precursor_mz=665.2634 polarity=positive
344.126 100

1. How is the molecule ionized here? [2M+Na]+
2. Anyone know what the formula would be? C20H19NO3
3. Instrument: Bruker timsTOF Pro 2
4. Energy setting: 20 eV
5. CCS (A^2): 251.5
